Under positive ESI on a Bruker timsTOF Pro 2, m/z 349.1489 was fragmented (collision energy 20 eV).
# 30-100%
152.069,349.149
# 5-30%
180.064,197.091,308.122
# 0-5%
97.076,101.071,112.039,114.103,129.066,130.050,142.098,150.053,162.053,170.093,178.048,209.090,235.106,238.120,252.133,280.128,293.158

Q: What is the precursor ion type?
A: [M+H]+
Q: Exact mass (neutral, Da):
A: 348.1409
Q: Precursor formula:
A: C14H20F3N4O3+
Q: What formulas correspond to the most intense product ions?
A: 293.158 C12H20F3N4O+, 235.106 C10H14F3N2O+, 180.064 C7H9F3NO+, 152.069 C6H9F3N+, 142.098 C6H12N3O+
Q: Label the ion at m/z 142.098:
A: C6H12N3O+
Q: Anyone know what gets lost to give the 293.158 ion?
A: C2O2
Q: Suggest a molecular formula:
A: C14H19F3N4O3
Q: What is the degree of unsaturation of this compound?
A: 6
Q: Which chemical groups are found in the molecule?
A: amide, tertiary amine, pyrrolidine, trifluoromethyl
Q: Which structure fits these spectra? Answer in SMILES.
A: Cc1noc(COC2CN(C(=O)C3CCN(CC(F)(F)F)C3)C2)n1
